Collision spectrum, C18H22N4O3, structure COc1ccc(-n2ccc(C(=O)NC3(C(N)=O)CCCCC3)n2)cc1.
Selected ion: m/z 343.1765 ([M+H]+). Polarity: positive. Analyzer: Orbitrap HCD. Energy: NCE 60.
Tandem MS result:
+++, > 30 % at m/z 219.0764 158.0474.
++, 5–30 % at m/z 201.0659 142.0525 130.0525.
+, ≤ 5 % at m/z 173.0711 159.0552 146.0600 118.0650.
